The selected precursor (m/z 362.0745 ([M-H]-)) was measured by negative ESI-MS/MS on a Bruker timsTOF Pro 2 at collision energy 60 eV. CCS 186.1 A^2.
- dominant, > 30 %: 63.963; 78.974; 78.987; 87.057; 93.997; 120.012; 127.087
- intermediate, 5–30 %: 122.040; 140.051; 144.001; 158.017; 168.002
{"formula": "C14H19ClFN3O3S", "smiles": "CC(NS(C)(=O)=O)C(=O)NC1CCN(c2ccc(F)c(Cl)c2)C1"}
